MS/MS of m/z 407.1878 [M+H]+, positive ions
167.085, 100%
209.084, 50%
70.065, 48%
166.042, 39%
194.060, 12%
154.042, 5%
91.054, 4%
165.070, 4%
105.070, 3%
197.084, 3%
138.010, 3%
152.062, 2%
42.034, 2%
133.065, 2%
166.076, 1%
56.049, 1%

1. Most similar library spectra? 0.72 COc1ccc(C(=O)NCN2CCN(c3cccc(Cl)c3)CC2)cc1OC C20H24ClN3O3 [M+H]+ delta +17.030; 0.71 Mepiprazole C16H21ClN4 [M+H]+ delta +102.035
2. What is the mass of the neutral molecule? 406.1812
3. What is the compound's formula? C25H27ClN2O
4. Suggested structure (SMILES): OC(CN1CCN(c2cccc(Cl)c2)CC1)C(c1ccccc1)c1ccccc1
5. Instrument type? Orbitrap ID-X
6. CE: NCE 45%
